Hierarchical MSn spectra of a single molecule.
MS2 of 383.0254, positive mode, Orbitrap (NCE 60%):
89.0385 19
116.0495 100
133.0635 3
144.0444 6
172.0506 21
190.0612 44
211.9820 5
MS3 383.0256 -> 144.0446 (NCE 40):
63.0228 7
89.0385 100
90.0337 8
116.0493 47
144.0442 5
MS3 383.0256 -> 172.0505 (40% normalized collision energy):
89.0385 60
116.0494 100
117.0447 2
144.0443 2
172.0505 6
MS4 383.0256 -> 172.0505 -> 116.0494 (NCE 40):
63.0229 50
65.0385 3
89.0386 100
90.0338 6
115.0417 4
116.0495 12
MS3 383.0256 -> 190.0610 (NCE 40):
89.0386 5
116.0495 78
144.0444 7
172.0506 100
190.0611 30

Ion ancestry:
C16H12BrN6O+ -(C7H6BrN3)-> C9H6N3O+ -(CN2O)-> C8H6N+
- The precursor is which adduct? [M+H]+
- What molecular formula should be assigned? C16H11BrN6O
- What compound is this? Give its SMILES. O=C(Nc1n[nH]c2cc(Br)ccc12)c1cc(-c2cccnc2)n[nH]1
